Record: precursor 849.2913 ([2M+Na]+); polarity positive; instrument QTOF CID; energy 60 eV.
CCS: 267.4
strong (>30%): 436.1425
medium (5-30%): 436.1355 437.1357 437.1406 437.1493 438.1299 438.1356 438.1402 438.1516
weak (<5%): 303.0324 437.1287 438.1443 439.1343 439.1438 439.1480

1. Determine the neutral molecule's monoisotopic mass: 413.1506
2. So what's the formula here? C22H24ClN3O3
3. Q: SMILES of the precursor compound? Cc1cc(C)c(NC(=O)CNC(=O)C2CC(=O)N(c3ccccc3Cl)C2)c(C)c1
